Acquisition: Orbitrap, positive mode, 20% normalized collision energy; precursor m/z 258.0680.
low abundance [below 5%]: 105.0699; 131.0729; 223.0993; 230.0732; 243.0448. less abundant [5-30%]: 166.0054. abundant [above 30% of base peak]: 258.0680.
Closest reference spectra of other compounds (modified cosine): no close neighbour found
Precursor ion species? [M+H]+
Deduce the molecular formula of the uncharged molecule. C15H12ClNO
Elucidated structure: Cc1ccc(C2=Nc3ccc(Cl)cc3OC2)cc1
